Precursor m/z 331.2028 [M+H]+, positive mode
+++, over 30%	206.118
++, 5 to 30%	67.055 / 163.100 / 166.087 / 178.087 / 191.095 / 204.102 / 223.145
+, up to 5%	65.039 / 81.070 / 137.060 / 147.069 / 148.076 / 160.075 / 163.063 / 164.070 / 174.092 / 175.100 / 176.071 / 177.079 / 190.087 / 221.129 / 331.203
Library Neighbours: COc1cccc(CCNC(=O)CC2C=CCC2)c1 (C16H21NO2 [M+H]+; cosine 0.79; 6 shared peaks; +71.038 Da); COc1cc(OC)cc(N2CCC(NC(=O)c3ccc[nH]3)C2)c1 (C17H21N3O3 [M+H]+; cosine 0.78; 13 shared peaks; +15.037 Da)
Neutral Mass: 330.1943
Formula: C19H26N2O3
Smiles: COc1cc(OC)cc(N2CCC(NC(=O)CC3C=CCC3)C2)c1
Instrument: Bruker timsTOF Pro 2
Collision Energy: 40 eV
Ccs: 185.3
